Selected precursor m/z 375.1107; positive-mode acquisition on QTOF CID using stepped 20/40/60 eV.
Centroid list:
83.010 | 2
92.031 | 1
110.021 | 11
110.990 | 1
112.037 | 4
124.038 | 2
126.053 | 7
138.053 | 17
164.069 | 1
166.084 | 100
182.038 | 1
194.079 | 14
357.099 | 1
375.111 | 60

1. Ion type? [M+H]+
2. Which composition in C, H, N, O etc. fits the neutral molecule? C15H17F3N4O2S
3. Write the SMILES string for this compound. O=C(NCc1noc(-c2cccs2)n1)C1CCCN(CC(F)(F)F)C1
